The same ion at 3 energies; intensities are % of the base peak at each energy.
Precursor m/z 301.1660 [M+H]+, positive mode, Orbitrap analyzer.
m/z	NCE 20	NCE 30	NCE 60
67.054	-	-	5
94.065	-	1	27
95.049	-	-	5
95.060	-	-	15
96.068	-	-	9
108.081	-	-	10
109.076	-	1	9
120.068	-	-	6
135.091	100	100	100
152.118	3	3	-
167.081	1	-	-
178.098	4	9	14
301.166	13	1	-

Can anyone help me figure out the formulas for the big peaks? 178.098 C9H12N3O+; 135.091 C8H11N2+; 95.060 C5H7N2+; 94.065 C6H8N+
What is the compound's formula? C16H20N4O2
Structure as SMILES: c12nn(C)cc1C(NC(=O)Nc1cccc(OC)c1)CCC2
